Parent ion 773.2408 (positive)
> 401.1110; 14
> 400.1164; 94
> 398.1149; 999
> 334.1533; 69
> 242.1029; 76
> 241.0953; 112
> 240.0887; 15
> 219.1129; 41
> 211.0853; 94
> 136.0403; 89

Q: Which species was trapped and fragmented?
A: [2M+Na]+
Q: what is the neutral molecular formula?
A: C18H21N3O4S
Q: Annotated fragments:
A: 241.0953 C12H14N2NaO2+; 219.1129 C12H15N2O2+; 136.0403 C7H6NO2+
Q: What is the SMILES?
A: c1(OC)ncccc1C(=O)N1CCCC(S(=O)(=O)Nc2ccccc2)C1
Q: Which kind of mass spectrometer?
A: Bruker timsTOF Pro 2
Q: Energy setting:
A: 60 eV
Q: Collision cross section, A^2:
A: 258.4
